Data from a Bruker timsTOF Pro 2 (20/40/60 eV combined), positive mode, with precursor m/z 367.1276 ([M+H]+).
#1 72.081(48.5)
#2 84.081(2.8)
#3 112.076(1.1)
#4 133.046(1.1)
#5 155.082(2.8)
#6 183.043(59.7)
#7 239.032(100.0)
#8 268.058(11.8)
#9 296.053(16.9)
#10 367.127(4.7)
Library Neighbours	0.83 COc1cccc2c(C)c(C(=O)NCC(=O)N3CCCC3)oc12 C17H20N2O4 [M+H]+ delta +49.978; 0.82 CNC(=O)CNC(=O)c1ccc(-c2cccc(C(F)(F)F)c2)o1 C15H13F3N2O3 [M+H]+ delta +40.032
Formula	C18H17F3N2O3
Rdbe	10
Smiles	O=C(NCC(=O)N1CCCC1)c1ccc(-c2cccc(C(F)(F)F)c2)o1
